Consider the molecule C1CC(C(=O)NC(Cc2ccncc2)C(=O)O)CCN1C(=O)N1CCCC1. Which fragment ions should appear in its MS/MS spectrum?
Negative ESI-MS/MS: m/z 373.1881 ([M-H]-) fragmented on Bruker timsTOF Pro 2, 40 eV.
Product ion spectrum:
mz = [78.035, 92.051, 104.051, 148.041, 165.067, 181.135, 224.141, 327.183];
intensity = [0.08, 0.78, 1.00, 0.69, 0.09, 0.03, 0.26, 0.02];
Ion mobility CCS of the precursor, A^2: 197.7
